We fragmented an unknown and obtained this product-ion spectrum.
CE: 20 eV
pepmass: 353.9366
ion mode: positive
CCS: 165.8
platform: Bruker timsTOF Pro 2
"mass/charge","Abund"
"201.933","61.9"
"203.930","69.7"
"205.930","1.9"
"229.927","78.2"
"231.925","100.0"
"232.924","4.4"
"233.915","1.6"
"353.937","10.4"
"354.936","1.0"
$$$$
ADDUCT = [M+H]+
NEUTRAL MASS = 352.9292
FORMULA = C12H8BrN3OS2
GROUPS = thioether; pyridine; thiophene; aryl bromide
SMILES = Brc1ccc(SCc2nc(-c3cccs3)no2)nc1
